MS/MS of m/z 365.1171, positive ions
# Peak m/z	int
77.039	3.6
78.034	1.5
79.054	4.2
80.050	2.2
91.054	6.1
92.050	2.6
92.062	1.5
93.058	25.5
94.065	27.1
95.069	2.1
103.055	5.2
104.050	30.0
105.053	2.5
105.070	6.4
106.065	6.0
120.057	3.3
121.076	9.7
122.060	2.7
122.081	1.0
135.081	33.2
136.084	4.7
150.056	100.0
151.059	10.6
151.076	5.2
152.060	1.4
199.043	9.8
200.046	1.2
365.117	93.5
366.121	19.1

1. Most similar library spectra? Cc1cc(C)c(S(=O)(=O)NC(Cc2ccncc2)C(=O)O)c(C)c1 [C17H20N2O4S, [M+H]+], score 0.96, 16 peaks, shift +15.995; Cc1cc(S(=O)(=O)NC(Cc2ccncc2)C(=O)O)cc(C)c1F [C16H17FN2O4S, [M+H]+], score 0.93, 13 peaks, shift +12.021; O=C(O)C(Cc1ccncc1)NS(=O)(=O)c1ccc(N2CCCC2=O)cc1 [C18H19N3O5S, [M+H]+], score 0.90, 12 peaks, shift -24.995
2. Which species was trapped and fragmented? [M+H]+
3. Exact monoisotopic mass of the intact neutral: 364.1093
4. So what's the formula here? C17H20N2O5S
5. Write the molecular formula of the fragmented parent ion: C17H21N2O5S+
6. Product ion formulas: 199.043 C9H11O3S+, 150.056 C8H8NO2+, 135.081 C9H11O+, 121.076 C7H9N2+, 105.070 C8H9+, 104.050 C7H6N+, 94.065 C6H8N+, 93.058 C6H7N+
7. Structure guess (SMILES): COc1cc(C)c(S(=O)(=O)NC(Cc2ccncc2)C(=O)O)cc1C
8. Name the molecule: 2-(4-methoxy-2,5-dimethylbenzenesulfonamido)-3-(pyridin-4-yl)propanoic acid
9. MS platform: Bruker timsTOF Pro 2
10. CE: 20/40/60 eV combined
11. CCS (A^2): 188.3
